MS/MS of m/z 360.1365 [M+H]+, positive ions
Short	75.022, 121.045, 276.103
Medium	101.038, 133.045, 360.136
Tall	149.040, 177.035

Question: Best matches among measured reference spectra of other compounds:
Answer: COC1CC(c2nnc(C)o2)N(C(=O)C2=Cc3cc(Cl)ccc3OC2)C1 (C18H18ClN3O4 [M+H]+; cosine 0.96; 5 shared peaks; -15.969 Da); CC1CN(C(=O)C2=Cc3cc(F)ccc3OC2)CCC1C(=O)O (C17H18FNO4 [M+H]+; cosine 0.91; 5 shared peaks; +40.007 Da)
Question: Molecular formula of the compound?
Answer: C18H18FN3O4
Question: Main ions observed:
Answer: 276.103 C15H15FNO3+, 177.035 C10H6FO2+, 149.040 C9H6FO+, 133.045 C9H6F+, 101.038 C8H5+
Question: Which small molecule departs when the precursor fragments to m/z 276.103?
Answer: C3H4N2O
Question: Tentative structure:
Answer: COC1CC(c2nnc(C)o2)N(C(=O)C2=Cc3cc(F)ccc3OC2)C1
Question: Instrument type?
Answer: Bruker timsTOF Pro 2
Question: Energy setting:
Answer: 20/40/60 eV combined
Question: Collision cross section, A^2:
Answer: 185.2
